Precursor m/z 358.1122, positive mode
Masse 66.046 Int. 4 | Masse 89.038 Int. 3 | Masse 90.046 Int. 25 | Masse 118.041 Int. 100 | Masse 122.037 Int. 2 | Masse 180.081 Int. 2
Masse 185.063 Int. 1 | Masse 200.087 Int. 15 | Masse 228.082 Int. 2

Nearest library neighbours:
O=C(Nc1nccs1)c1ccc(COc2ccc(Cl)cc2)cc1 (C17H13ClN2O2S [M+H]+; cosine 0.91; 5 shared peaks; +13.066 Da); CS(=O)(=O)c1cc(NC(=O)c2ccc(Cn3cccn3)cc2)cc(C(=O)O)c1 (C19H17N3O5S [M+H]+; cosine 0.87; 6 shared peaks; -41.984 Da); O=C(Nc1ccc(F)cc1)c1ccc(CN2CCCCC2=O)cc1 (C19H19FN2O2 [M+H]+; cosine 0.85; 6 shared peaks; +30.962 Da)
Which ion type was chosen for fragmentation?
[M+H]+
Possible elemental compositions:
C19H17ClFN3O (+1.4 ppm), C7H20ClF3N7O2P (-2.1 ppm), C19H19NO4S (+4.0 ppm), C11H16ClN9O3 (-4.3 ppm), C11H20F5NO4S (+4.5 ppm); 48 CHNOPSFCl formulas within 5 ppm
What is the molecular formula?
C19H17ClFN3O
Annotate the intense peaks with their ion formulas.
200.087 C13H11FN+
Notes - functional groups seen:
amide, benzene ring, pyrazole, aryl fluoride, aryl chloride
Can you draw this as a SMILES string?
Cc1nn(Cc2ccc(C(=O)Nc3ccccc3F)cc2)c(C)c1Cl
What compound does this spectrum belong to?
4-[(4-chloro-3,5-dimethyl-1H-pyrazol-1-yl)methyl]-N-(2-fluorophenyl)benzamide
Instrument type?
Orbitrap ID-X
Collision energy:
NCE 60
